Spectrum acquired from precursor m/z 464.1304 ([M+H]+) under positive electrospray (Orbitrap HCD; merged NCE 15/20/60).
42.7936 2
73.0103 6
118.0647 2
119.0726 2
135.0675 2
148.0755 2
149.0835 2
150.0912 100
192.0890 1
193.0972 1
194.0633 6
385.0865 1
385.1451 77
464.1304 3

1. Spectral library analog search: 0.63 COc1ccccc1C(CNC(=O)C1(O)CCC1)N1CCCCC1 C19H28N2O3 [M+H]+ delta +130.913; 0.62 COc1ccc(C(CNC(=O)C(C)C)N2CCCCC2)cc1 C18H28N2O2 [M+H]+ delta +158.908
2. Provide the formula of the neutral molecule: C21H25N3O5S2
3. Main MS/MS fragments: 385.1451 C20H23N3O3S+, 194.0633 C10H12NOS+, 150.0912 C9H12NO+, 73.0103 C3H5S+
4. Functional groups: amide; methoxy; aniline nitrogen; sulfonamide; thioether; benzene ring
5. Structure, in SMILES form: C1SCC1Oc1ccc(C=NNC(=O)C(C)N(c2ccc(OC)cc2)S(C)(=O)=O)cc1
